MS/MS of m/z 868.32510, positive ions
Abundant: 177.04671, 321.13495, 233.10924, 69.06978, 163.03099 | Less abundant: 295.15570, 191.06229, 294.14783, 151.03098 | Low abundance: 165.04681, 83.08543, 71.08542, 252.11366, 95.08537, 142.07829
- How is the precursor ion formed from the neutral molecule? [M+H]+
- Provide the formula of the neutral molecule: C45H50ClN7O7S
- Annotated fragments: 233.10924 C15H18Cl+, 83.08543 C6H11+, 69.06978 C5H9+
- Loss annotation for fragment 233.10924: C30H33N7O7S
- Hallmark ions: 69.06978 = prenyl cation
- Structure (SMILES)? CC1(C)CCC(CN2CCN(c3ccc(C(=O)NS(=O)(=O)c4ccc(NCC5CCOCC5)c([N+](=O)[O-])c4)c(Oc4cnc5[nH]ccc5c4)c3)CC2)=C(c2ccc(Cl)cc2)C1
- Which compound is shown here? Venetoclax
- Instrument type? Orbitrap ID-X
- Energy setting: NCE 30
